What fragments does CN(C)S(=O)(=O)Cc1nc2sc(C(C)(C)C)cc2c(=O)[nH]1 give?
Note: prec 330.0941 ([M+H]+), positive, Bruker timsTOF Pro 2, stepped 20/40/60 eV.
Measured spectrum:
| m/z | intensità | assegnazione |
| ----- | ----- | ----- |
| 122.006 | 26 |  |
| 137.030 | 29 |  |
| 151.044 | 20 |  |
| 163.045 | 52 |  |
| 164.017 | 52 |  |
| 166.033 | 22 |  |
| 178.021 | 31 |  |
| 191.028 | 78 | C9H7N2OS+ |
| 206.052 | 999 | C10H10N2OS+ |
| 221.075 | 785 | C11H13N2OS+ |
| 266.133 | 49 |  |
| 330.095 | 173 | C13H20N3O3S2+ |
